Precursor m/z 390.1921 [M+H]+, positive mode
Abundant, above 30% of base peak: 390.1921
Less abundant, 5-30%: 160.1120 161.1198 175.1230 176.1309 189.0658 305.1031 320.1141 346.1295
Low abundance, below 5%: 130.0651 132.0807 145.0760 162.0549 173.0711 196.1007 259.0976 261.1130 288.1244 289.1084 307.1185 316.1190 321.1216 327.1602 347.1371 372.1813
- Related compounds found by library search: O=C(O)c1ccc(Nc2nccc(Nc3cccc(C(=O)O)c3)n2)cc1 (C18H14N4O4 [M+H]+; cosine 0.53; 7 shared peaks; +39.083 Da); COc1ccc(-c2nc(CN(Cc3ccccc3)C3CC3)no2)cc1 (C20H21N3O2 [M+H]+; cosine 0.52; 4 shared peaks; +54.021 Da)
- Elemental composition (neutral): C22H23N5O2
- Assign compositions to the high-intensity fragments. 346.1295 C19H16N5O2+, 320.1141 C17H14N5O2+, 316.1190 C18H14N5O+, 305.1031 C17H13N4O2+, 176.1309 C11H16N2+, 175.1230 C11H15N2+, 161.1198 C11H15N+, 160.1120 C11H14N+
- In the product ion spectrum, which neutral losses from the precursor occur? C5H11N (piperidine) to 305.1031
- What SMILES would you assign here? O=C(O)c1cccc(Nc2ccnc(Nc3ccc(N4CCCCC4)cc3)n2)c1
- Which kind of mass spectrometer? Orbitrap ID-X
- Energy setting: merged NCE 20/60
